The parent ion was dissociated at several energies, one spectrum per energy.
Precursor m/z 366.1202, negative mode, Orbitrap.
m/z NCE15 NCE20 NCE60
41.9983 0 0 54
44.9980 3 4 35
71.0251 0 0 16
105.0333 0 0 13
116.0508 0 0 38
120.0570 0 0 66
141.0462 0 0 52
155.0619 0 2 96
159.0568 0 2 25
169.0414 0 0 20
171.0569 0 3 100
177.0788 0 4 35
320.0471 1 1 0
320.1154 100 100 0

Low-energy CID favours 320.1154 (C17H14N5O2-), whereas high-energy CID favours 171.0569 (C10H7N2O-).
ADDUCT	[M+HCOO]-
FRAGMENTS	320.1154 C17H14N5O2-; 177.0788 C8H9N4O-; 171.0569 C10H7N2O-; 159.0568 C9H7N2O-; 155.0619 C10H7N2-; 141.0462 C9H5N2-; 120.0570 C6H6N3-; 116.0508 C8H6N-
FORMULA	C17H15N5O2
SMILES	Cn1cccc1-c1noc(CNC(=O)c2ccc3[nH]ccc3c2)n1
